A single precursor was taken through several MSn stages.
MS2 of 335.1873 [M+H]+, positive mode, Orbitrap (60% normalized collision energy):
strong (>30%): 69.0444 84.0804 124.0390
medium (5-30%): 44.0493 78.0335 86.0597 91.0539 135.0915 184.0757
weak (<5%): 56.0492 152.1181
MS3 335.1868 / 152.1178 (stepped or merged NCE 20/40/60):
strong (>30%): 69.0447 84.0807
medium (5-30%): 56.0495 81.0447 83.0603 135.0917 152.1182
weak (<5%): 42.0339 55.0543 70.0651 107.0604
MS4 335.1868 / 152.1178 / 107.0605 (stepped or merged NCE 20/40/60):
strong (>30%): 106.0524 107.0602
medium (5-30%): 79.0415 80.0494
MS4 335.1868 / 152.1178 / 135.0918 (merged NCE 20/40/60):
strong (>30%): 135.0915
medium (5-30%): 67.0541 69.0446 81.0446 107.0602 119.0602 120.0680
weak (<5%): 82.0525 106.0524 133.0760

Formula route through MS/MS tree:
C20H23N4O+, minus C12H9NO gives C8H14N3+, minus C2H7N gives C6H7N2+
C20H23N4O+, minus C12H9NO gives C8H14N3+, minus H3N gives C8H11N2+
- Which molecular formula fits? C20H22N4O
- Assigned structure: O=C(c1ccc(Cc2ccccc2)[nH]1)N1CCCCC1c1ncc[nH]1
